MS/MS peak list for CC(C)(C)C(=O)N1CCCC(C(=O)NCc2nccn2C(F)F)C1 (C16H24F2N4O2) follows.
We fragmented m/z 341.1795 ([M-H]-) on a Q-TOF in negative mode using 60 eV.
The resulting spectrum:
over 30% at m/z 98.062 [C5H8NO-] / 100.077 [C5H10NO-] / 168.140 [C10H18NO-].
5 to 30% at m/z 105.033 / 106.041 [C5H4N3-] / 181.134 [C10H17N2O-] / 211.146 [C11H19N2O2-].
up to 5% at m/z 80.051 [C5H6N-] / 105.036 / 126.093 [C7H12NO-] / 133.028.
